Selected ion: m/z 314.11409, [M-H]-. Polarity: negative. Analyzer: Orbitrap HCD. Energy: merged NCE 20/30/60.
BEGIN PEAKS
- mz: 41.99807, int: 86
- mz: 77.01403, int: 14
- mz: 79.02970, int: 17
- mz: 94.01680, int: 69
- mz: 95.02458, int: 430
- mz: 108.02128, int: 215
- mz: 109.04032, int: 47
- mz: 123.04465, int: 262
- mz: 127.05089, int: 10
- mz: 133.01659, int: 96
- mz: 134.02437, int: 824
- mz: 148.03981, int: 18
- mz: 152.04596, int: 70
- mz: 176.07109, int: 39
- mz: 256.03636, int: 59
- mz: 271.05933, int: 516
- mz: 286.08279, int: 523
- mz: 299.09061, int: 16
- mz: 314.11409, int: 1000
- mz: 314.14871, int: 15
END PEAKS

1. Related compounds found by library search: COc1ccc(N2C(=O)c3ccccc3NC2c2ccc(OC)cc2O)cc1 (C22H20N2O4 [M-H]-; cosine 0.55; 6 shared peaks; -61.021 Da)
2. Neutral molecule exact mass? 315.1219
3. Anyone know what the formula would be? C16H17N3O4
4. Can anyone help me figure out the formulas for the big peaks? 286.08279 C14H12N3O4-, 271.05933 C13H9N3O4-, 95.02458 C4H3N2O-
5. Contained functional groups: amide; methoxy; benzene ring; pyrimidine
6. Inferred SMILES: COc1ccc2c(c1)C(NC(=O)c1cnc(OC)nc1)CCO2
